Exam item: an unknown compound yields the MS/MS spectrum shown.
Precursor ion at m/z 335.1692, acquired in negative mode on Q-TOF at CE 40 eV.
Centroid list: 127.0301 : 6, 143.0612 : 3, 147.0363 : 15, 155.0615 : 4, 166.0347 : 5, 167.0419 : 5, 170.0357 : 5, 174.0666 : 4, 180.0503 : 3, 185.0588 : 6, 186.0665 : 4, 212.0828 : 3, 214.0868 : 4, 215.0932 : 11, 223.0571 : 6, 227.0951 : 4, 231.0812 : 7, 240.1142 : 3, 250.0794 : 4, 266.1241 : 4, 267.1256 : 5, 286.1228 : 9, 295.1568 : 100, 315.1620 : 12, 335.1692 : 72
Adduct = [M-H]-
Neutral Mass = 336.1762
Precursor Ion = C17H21F2N4O-
Fragments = 315.1620 C17H20FN4O-, 295.1568 C17H19N4O-, 147.0363 C8H4FN2-
Neutral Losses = FH (hydrogen fluoride) to 315.1620
Formula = C17H22F2N4O
Rdbe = 8
Groups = amide; tertiary amine; benzene ring; piperidine; imidazole
Smiles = CCN1CCC(CNC(=O)c2cccc3[nH]c(C(F)F)nc23)CC1
